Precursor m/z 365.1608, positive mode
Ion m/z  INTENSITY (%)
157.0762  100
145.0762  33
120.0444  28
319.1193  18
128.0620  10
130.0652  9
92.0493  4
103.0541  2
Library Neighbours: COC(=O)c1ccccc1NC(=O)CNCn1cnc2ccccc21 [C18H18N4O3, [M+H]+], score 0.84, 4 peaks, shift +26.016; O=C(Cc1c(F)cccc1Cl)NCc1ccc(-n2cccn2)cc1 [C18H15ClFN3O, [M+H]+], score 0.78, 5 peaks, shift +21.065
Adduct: [M+H]+
Formula: C20H20N4O3
Fragments: 319.1193 C18H15N4O2+; 157.0762 C10H9N2+; 145.0762 C9H9N2+; 120.0444 C7H6NO+; 92.0493 C6H6N+
Smiles: CCOC(=O)c1ccc(NC(=O)NCc2ccc(-n3cccn3)cc2)cc1
Name: Ethyl 4-((4-pyrazol-1-ylphenyl)methylcarbamoylamino)benzoate
Instrument: Orbitrap ID-X
Collision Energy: stepped or merged NCE 20/30/60
